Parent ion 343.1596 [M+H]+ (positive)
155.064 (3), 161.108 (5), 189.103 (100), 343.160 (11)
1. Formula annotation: C18H22N4OS
2. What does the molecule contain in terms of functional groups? amide; pyridine; piperidine; thiazole
3. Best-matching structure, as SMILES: Cc1csc(N(C(=O)C2CCCN(c3ccccn3)C2)C2CC2)n1
4. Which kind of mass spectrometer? Bruker timsTOF Pro 2
5. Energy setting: 20 eV
6. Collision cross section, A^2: 179.6
